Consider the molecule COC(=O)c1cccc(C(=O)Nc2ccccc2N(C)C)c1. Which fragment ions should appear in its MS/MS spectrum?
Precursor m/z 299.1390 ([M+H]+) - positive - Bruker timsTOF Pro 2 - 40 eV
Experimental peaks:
data = [(75.024, 4, "C6H3+"), (77.040, 5, "C6H5+"), (103.019, 15, "C7H3O+"), (107.050, 5, "C7H7O+"), (119.014, 4, "C7H3O2+"), (119.062, 3, "C7H7N2+"), (120.021, 9, "C7H4O2+"), (135.045, 80, "C8H7O2+"), (149.061, 3), (163.040, 100, "C9H7O3+"), (221.108, 4, "C15H13N2+"), (222.114, 2), (265.098, 4, "C16H13N2O2+"), (281.129, 7, "C17H17N2O2+")]
